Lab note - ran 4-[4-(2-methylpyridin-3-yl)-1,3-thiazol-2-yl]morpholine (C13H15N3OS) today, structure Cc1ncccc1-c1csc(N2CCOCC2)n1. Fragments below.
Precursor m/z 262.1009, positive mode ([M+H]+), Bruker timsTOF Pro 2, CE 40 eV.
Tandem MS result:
<pre>
262.101,100.0 <C13H16N3OS+>
117.058,48.3
150.038,31.3
204.060,22.6 <C10H10N3S+>
132.069,17.6
175.033,14.0 <C9H7N2S+>
218.076,12.5 <C11H12N3S+>
191.054,8.7
190.051,8.6
131.061,7.2
148.022,6.8
116.050,6.3
</pre>
Ion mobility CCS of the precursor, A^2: 160.8
